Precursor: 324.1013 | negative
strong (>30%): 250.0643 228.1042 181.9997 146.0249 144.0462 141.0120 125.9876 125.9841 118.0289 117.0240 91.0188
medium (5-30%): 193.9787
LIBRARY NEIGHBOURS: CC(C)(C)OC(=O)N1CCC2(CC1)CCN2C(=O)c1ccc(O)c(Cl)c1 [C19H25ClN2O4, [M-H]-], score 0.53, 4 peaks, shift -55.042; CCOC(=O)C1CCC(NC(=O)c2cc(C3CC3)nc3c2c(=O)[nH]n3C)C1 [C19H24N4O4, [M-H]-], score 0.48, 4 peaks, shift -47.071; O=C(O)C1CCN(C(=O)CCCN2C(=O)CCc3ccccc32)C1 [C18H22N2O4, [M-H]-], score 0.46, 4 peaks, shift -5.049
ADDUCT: [M-H]-
NEUTRAL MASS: 325.1081
FORMULA: C16H20ClNO4
FRAGMENTS: 250.0643 C13H13ClNO2-, 228.1042 C14H14NO2-, 146.0249 C8H4NO2-, 144.0462 C9H6NO-, 141.0120 C7H6ClO-, 118.0289 C7H4NO-, 117.0240 C7H3NO-, 91.0188 C6H3O-
SMILES: COc1cc(C(=O)N2CCCCC2CCC(=O)O)ccc1Cl
INSTRUMENT: Bruker timsTOF Pro 2
COLLISION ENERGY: 60 eV
CCS: 185.2
